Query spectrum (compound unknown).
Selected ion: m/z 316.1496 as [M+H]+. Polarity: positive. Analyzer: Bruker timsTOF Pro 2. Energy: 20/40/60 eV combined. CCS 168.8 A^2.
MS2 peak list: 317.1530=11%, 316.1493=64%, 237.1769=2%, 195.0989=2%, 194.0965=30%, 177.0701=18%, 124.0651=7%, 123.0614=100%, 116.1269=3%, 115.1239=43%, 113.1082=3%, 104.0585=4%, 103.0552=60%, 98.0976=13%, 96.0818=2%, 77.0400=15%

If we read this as [M+H]+, the neutral should be 316.1496 - 1.0073 = 315.1423 Da.
Formula: C14H22FN3O2S, +2.1 ppm, RDBE 5 (one of 34 candidates at 10 ppm).
Fragment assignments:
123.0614 C8H8F+, loss of C6H15N3O2S
115.1239 C6H15N2+, loss of C8H8FNO2S
98.0976 C6H12N+, loss of C8H11FN2O2S
These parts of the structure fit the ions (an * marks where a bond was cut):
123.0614 *C(C)c1ccccc1F
115.1239 *NCC1CCCN(*)C1
98.0976 *CC1CCCN(*)C1
Compound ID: N-({1-[1-(2-fluorophenyl)ethyl]piperidin-3-yl}methyl)aminosulfonamide; molecular formula C14H22FN3O2S; SMILES CC(c1ccccc1F)N1CCCC(CNS(N)(=O)=O)C1
